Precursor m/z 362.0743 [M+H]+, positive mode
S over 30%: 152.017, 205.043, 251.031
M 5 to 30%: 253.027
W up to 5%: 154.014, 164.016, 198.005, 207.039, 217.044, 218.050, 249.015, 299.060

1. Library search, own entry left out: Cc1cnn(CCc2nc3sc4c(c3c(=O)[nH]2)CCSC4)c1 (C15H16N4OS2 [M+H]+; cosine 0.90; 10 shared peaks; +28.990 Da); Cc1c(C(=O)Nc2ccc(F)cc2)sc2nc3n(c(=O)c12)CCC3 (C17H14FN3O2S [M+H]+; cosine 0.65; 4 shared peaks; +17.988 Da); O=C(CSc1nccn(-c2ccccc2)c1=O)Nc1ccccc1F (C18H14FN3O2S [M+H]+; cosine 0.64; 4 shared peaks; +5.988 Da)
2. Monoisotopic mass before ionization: 361.0667
3. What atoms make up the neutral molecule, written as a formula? C15H15N5O2S2
4. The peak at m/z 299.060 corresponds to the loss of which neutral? CH5NS
5. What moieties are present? amide, thioether, thiophene, pyrazole, pyrimidine
6. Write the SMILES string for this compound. NC(=O)c1cnn(CCc2nc3sc4c(c3c(=O)[nH]2)CCSC4)c1
7. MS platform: Bruker timsTOF Pro 2
8. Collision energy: 40 eV
9. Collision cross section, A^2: 185.1
